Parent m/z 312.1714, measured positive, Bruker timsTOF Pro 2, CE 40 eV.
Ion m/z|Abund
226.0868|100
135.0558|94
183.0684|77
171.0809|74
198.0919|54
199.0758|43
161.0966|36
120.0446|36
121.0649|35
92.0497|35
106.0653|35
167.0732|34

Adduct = [M+H]+
Formula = C18H21N3O2
Fragments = 161.0966 C11H13O+, 135.0558 C7H7N2O+, 120.0446 C7H6NO+
Smiles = COc1ccc(C2CCCN2C(=O)c2ccnc(CN)c2)cc1
